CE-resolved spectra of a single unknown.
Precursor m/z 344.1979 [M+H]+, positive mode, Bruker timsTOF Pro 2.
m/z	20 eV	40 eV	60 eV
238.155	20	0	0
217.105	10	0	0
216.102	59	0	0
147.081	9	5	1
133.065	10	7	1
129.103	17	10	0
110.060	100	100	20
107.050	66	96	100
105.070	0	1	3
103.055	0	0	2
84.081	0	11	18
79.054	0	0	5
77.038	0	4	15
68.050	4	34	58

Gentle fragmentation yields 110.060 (C6H8NO+) as the main ion, while stronger fragmentation makes 107.050 (C7H7O+) the main ion.
- What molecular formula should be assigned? C19H25N3O3
- Best-matching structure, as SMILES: N(Cc1ccc(OCc2c(C)noc2C)cc1)C1CCCCNC1=O
